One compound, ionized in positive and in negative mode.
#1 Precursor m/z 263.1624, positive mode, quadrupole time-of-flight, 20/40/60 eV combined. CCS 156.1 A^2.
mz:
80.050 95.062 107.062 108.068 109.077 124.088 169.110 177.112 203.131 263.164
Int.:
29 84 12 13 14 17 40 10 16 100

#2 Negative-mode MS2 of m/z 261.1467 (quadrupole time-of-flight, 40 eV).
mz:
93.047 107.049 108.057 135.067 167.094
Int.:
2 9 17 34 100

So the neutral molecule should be 262.1551 from 263.1624 as [M+H]+, 262.1540 from 261.1467 as [M-H]-.
Which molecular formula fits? C12H18N6O. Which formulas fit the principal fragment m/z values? from the [M-H]- precursor, 167.094 C7H11N4O-; 135.067 C6H7N4-; 108.057 C5H6N3-. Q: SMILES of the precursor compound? COC1CN(Cc2n[nH]cc2C)CC1c1c[nH]nn1.
